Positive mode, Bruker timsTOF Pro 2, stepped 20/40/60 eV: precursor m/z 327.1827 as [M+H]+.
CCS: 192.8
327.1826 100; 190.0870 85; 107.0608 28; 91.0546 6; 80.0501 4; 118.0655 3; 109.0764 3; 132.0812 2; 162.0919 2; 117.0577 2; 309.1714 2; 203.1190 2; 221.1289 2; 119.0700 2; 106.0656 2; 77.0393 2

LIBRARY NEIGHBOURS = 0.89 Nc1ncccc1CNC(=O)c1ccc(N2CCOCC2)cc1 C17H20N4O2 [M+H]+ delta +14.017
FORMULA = C18H22N4O2
PRECURSOR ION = C18H23N4O2+
SMILES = CN(Cc1ccc(N)nc1)C(=O)c1ccc(N2CCOCC2)cc1
